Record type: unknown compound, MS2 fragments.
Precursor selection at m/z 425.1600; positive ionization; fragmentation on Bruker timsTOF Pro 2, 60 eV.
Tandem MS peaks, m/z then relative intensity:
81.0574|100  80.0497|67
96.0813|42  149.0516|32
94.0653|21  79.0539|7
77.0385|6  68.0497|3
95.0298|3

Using [M+H]+, the arithmetic 425.1600 - 1.0073 gives 424.1527 Da for M.
Taking C20H20F4N4O2 from the 196 candidates at 10 ppm (+1.1 ppm error, RDBE 11).
Fragment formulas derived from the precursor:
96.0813 C6H10N+, loss of C14H11F4N3O2
94.0653 C6H8N+, loss of C14H13F4N3O2
80.0497 C5H6N+, loss of C15H15F4N3O2
79.0539 C6H7+, loss of C14H14F4N4O2
77.0385 C6H5+, loss of C14H16F4N4O2; phenyl
Structural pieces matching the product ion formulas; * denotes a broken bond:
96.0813 *CN(C)CCC#C
94.0653 *CN(C)CCC#C
80.0497 *N(C)CCC#C
79.0539 *c1cccc(*)c1
The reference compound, C#CCCN(C)CC(=O)N1CCC(c2nc(-c3cccc(F)c3)no2)(C(F)(F)F)C1, has the formula C20H20F4N4O2.
